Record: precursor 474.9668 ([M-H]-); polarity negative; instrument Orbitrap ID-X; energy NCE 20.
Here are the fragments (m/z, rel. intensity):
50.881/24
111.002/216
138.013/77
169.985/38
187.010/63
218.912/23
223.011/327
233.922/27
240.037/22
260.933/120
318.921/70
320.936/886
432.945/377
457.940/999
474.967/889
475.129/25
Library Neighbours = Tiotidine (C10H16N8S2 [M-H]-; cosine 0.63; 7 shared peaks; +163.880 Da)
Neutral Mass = 475.9758
Formula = C14H17BrN6O2S3
Name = Ebrotidine
Smiles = NC(N)=Nc1nc(CSCCN=CNS(=O)(=O)c2ccc(Br)cc2)cs1
